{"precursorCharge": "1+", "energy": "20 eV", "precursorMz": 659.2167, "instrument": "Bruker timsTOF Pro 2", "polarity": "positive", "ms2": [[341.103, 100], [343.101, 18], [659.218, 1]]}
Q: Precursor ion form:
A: [2M+Na]+
Q: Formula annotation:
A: C17H19ClN2O2
